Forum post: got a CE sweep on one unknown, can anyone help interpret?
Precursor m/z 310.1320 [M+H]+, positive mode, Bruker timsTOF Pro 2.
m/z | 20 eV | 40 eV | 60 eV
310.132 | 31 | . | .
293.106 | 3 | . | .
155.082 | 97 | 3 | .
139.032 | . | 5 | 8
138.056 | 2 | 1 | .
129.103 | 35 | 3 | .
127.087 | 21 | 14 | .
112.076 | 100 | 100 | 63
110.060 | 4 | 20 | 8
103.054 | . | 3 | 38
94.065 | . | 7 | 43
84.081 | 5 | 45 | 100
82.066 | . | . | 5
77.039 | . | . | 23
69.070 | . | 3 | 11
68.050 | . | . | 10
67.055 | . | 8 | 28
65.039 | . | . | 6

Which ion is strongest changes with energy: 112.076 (C6H10NO+) at the low end, 84.081 (C5H10N+) at the high end.
Q: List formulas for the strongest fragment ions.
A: 155.082 C7H11N2O2+; 129.103 C6H13N2O+; 127.087 C6H11N2O+; 112.076 C6H10NO+; 110.060 C6H8NO+; 103.054 C8H7+; 94.065 C6H8N+; 84.081 C5H10N+
Q: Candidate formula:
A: C15H20ClN3O2
Q: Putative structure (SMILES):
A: N1(C(=O)NCCc2ccccc2Cl)CCC(C(N)=O)CC1
Q: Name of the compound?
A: N1-[2-(2-chlorophenyl)ethyl]piperidine-1,4-dicarboxamide
